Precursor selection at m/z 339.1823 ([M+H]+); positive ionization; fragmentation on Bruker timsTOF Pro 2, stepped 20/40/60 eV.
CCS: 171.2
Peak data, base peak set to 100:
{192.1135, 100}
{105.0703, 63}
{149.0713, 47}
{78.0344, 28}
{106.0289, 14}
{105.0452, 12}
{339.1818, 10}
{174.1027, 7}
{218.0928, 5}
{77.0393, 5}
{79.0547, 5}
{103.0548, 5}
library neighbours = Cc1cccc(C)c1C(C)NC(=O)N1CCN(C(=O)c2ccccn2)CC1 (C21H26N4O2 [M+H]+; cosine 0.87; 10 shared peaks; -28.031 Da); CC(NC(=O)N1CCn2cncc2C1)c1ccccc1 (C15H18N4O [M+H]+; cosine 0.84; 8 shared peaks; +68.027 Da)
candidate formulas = C19H22N4O2 (+2.2 ppm), C16H32ClO3P (-8.1 ppm), C14H20F2N8 (-8.5 ppm); 38 CHNOPSFCl formulas within 10 ppm
formula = C19H22N4O2
smiles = Cc1ccccc1CNC(=O)N1CCN(C(=O)c2ccccn2)CC1
